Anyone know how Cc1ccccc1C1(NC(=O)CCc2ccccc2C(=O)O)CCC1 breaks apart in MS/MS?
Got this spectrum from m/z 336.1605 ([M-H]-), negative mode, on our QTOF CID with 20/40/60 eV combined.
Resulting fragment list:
STRONG, >30%: 336.1604 [C21H22NO3-] / 264.1396 [C18H18NO-] / 292.1708 [C20H22NO-] | MEDIUM, 5-30%: 147.0817 / 131.0504 [C9H7O-] / 91.0554 [C7H7-] / 148.0778 [C9H10NO-] / 103.0555 [C8H7-]
